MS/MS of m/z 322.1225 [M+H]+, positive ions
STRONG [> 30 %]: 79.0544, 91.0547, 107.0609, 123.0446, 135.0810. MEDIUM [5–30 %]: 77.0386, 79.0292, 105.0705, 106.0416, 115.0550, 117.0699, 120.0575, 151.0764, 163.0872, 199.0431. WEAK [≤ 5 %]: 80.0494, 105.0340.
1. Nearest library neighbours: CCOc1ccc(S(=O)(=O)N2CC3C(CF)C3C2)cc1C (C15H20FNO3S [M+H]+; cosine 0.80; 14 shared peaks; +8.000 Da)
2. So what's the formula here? C15H19N3O3S
3. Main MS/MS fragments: 135.0810 C9H11O+, 107.0609 C6H7N2+, 105.0705 C8H9+, 91.0547 C7H7+, 79.0544 C6H7+
4. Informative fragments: 77.0386 = phenyl
5. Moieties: sulfonamide; benzene ring
6. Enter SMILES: c1(S(=O)(=O)NC(C)c2cnccn2)ccc(OCC)c(C)c1
7. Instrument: Bruker timsTOF Pro 2
8. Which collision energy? 40 eV
9. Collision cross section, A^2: 177.8
